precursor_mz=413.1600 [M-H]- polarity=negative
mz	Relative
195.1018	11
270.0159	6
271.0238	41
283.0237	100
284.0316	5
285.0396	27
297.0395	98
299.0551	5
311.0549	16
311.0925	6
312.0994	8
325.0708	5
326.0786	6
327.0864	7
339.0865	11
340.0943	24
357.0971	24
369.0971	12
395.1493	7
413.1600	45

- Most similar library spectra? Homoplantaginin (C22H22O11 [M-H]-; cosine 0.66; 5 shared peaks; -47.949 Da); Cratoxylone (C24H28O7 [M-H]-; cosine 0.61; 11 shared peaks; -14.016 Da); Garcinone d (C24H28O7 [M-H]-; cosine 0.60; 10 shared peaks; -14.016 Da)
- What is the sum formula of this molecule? C23H26O7
- Identify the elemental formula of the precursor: C23H25O7-
- Can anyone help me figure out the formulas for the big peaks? 297.0395 C16H9O6-; 283.0237 C15H7O6-; 271.0238 C14H7O6-
- What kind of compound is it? Organoheterocyclic compounds / Benzopyrans
- Which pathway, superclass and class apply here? Shikimates and Phenylpropanoids / Xanthones
- Structural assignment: CC(C)=CCc1c(O)cc2oc3cc(O)c(O)c(CCC(C)(C)O)c3c(=O)c2c1O
- Library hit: Garcinone C
- What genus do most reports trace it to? Garcinia
- Instrument: Orbitrap ID-X
- Which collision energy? NCE 60%
